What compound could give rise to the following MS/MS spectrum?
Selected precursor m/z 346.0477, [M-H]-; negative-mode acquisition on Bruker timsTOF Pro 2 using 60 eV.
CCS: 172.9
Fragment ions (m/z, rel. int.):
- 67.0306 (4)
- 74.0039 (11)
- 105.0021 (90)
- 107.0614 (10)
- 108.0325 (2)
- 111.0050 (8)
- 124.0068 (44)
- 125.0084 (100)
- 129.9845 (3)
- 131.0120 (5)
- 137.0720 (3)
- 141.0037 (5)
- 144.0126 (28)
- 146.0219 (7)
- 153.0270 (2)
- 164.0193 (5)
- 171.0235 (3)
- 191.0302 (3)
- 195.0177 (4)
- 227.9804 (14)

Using [M-H]-, the arithmetic 346.0477 + 1.0073 gives 347.0550 Da for M.
Elemental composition C13H12F3N3O3S (-0.5 ppm, RDBE 8), picked from 109 formulas within 10 ppm.
Product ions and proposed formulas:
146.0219 C6H3F3N-, loss of C7H8N2O3S
131.0120 C6H2F3-, loss of C7H9N3O3S
111.0050 C6HF2-, loss of C7H10FN3O3S
107.0614 C6H7N2-, loss of C7H4F3NO3S
74.0039 C5N-, loss of C8H11F3N2O3S
Fragment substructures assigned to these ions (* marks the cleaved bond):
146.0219 *Nc1ccc(F)c(F)c1F
131.0120 *c1ccc(F)c(F)c1F
Identified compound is 1-(oxolan-3-yl)-N-(2,3,4-trifluorophenyl)-1H-pyrazole-4-sulfonamide; C13H12F3N3O3S; O=S(=O)(Nc1ccc(F)c(F)c1F)c1cnn(C2CCOC2)c1
